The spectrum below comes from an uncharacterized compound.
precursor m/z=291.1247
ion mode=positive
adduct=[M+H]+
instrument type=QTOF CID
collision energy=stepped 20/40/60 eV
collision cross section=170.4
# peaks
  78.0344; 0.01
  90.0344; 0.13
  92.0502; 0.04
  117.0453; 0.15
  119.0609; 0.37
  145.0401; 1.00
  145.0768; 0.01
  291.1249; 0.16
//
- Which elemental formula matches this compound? C17H14N4O
- SMILES: c1cc2ccn(C)c2cc1NC(=O)c1cnn2ccccc12
